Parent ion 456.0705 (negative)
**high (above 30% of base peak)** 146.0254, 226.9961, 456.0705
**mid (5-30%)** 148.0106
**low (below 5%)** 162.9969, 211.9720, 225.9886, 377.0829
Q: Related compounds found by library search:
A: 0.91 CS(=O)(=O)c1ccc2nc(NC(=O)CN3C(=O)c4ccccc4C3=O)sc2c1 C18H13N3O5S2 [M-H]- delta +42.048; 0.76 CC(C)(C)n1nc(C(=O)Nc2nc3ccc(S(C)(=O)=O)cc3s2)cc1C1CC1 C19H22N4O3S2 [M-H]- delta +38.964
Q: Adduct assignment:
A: [M-H]-
Q: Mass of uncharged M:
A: 457.0766
Q: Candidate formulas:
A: C15H21FNO12P (-1.7 ppm), C21H19N3O5S2 (+2.5 ppm), C19H16FN7O2S2 (-2.9 ppm), C11H25FN3O9PS2 (+5.2 ppm), C19H17ClN7O3P (-9.0 ppm); 339 CHNOPSFCl formulas within 10 ppm
Q: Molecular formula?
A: C21H19N3O5S2
Q: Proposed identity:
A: 2-(1,3-dioxo-2,3-dihydro-1H-isoindol-2-yl)-N-(6-methanesulfonyl-1,3-benzothiazol-2-yl)-3-methylbutanamide
Q: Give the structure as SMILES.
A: CC(C)C(C(=O)Nc1nc2ccc(S(C)(=O)=O)cc2s1)N1C(=O)c2ccccc2C1=O
Q: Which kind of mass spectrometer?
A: Bruker timsTOF Pro 2
Q: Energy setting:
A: stepped 20/40/60 eV
Q: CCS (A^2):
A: 213.0
